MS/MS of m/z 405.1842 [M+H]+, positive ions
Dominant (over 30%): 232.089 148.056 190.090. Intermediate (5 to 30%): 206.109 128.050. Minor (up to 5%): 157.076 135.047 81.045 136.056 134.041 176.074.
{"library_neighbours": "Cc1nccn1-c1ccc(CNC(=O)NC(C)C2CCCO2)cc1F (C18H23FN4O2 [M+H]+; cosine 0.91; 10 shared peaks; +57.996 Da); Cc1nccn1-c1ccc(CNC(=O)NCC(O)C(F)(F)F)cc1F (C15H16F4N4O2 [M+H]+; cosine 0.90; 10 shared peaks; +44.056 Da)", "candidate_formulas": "C13H24N8O7 (+0.3 ppm), C13H30ClFN6O3S (-0.8 ppm), C22H21FN6O (+2.1 ppm), C16H23F3N6O3 (-3.6 ppm), C13H29FN4O7S (+7.0 ppm); 124 CHNOPSFCl formulas within 10 ppm", "formula": "C22H21FN6O", "groups": "urea; benzene ring; imidazole; pyrazole; aryl fluoride", "smiles": "Cc1nccn1-c1ccc(CNC(=O)NCc2ccc(-c3ccn[nH]3)cc2)cc1F", "instrument": "Bruker timsTOF Pro 2", "collision_energy": "60 eV", "ccs": "185.8"}
